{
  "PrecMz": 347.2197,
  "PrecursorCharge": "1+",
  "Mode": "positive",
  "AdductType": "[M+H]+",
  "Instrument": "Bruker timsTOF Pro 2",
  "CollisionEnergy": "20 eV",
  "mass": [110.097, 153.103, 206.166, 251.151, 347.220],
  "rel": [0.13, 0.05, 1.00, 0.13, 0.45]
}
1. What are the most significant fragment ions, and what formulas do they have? 251.151 C12H19N4O2+, 206.166 C12H20N3+, 110.097 C7H12N+
2. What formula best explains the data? C17H26N6O2
3. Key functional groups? amide, tertiary amine, piperidine, pyrazole
4. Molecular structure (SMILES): c1(C)cc(C)nn1CC1CCCCN1Cc1nc(CC(=O)NC)no1
